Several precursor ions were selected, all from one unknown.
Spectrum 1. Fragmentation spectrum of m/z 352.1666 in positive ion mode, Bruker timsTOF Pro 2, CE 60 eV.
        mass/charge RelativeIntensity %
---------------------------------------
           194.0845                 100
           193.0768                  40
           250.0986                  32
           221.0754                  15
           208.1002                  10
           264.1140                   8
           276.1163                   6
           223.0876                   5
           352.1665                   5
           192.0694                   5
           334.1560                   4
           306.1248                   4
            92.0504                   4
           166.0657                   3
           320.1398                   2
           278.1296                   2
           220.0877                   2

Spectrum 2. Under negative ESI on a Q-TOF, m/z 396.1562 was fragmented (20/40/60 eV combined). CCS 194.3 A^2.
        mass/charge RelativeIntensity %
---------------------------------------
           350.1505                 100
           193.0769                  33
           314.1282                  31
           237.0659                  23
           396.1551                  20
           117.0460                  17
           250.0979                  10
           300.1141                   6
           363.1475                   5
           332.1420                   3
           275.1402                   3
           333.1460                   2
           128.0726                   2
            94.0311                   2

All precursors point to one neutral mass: 351.1593 from 352.1666 as [M+H]+, 351.1580 from 396.1562 as [M+HCOO]-.
formula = C20H21N3O3
fragments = from the [M+HCOO]- precursor, 350.1505 C20H20N3O3-; 314.1282 C20H16N3O-; 250.0979 C15H12N3O-; 193.0769 C13H9N2-; 117.0460 C7H5N2-
smiles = O=C(c1ccc(-n2cnc3ccccc32)cc1)N1CCCC(O)(CO)C1
